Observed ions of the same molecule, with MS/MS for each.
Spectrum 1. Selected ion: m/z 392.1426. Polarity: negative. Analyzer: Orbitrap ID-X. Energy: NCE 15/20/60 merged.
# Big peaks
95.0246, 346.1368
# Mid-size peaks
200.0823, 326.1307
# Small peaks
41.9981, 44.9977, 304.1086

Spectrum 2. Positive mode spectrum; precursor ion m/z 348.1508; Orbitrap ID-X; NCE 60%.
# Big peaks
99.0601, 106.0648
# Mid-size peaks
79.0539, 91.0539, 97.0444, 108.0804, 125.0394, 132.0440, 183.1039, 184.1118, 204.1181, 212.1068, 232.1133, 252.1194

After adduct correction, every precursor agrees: 347.1444 from 392.1426 as [M+HCOO]-, 347.1435 from 348.1508 as [M+H]+.
Proposed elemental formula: C18H19F2N3O2. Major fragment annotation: from the [M+H]+ precursor, 106.0648 C7H8N+, 99.0601 C6H8F+, 97.0444 C6H6F+, 91.0539 C7H7+, 79.0539 C6H7+. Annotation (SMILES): O=C(Nc1cccc(Cn2cccnc2=O)c1)C1CCCC(F)(F)C1. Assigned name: 3,3-difluoro-N-{3-[(2-oxo-1,2-dihydropyrimidin-1-yl)methyl]phenyl}cyclohexane-1-carboxamide.
